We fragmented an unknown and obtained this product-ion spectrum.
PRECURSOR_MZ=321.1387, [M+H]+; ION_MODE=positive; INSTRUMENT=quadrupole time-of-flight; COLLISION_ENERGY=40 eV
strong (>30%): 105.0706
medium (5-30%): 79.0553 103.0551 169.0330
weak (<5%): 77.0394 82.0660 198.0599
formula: C15H20N4O2S
groups: sulfonamide; benzene ring; piperidine
smiles: Cc1ccc(C)c(S(=O)(=O)N2CCCC(n3ccnn3)C2)c1
